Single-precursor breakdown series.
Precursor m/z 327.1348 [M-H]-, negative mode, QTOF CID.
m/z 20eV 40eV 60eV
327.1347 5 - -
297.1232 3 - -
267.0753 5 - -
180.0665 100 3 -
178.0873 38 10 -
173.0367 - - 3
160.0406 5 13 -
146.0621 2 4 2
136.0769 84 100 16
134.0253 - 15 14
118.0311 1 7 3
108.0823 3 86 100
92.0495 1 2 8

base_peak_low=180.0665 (C9H10NO3-); base_peak_high=108.0823 (C7H10N-)
Question: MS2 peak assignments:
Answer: 180.0665 C9H10NO3-; 178.0873 C10H12NO2-; 160.0406 C9H6NO2-; 136.0769 C8H10NO-; 134.0253 C7H4NO2-; 108.0823 C7H10N-
Question: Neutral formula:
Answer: C18H20N2O4
Question: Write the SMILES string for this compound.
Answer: CC(C)n1ccc(C(=O)Nc2ccccc2OC2COC2)cc1=O
